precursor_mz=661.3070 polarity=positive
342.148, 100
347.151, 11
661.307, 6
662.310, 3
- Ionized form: [2M+Na]+
- Elemental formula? C18H22FNO3
- MS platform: Bruker timsTOF Pro 2
- Energy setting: stepped 20/40/60 eV
- Collision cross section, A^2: 259.4
